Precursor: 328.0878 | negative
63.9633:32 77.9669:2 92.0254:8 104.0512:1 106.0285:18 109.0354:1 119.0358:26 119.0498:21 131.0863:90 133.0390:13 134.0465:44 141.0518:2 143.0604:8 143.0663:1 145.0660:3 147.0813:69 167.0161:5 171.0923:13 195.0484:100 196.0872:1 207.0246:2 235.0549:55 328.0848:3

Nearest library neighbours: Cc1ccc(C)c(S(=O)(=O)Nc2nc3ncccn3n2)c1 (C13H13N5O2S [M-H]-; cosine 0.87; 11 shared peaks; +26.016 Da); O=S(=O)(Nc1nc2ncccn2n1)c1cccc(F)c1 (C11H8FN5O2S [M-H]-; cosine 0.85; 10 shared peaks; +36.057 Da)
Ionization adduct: [M-H]-
What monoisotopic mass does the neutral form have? 329.0946
Formulas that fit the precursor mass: C15H15N5O2S (+1.3 ppm), C12H19ClF3N3S (+3.2 ppm), C12H14ClF2N7 (-5.0 ppm), C11H17F2NO8 (+8.7 ppm); 63 CHNOPSFCl formulas within 10 ppm
Molecular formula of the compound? C15H15N5O2S
What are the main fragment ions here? 195.0484 C10H11O2S-, 167.0161 C8H7O2S-, 134.0465 C5H4N5-, 131.0863 C10H11-, 119.0358 C5H3N4-, 63.9633 O2S-
Does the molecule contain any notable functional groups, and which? sulfonamide; benzene ring
Predicted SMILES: O=S(=O)(Nc1nc2cnccn2n1)c1ccc2c(c1)CCCC2
MS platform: Bruker timsTOF Pro 2
CE: 60 eV
CCS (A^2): 179.7
